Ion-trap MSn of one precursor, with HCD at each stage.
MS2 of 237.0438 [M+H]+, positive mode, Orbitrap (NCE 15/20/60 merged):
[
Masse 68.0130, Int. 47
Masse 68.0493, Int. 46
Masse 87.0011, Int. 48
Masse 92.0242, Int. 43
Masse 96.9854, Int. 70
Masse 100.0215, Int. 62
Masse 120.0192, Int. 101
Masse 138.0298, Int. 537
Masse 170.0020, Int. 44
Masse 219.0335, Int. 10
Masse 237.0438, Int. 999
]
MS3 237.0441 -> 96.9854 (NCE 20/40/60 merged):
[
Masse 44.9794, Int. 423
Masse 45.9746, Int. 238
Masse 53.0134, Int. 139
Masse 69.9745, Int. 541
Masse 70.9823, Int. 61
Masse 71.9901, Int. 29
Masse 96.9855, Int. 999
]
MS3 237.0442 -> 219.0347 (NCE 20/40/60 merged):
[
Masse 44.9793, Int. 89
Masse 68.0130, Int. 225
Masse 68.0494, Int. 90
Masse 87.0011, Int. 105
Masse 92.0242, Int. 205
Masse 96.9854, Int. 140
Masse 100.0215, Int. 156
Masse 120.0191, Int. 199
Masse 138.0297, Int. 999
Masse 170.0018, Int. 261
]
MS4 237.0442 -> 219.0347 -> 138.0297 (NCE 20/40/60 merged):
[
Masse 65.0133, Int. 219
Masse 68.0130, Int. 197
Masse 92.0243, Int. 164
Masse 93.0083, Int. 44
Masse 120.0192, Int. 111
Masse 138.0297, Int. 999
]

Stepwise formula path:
C9H9N4O2S+ -(C6H8N2O2)-> C3HN2S+
C9H9N4O2S+ -(H2O)-> C9H7N4OS+
Question: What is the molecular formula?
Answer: C9H8N4O2S
Question: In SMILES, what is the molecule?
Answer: n1cn(-c2nc(C3CC3)ns2)cc1C(=O)O
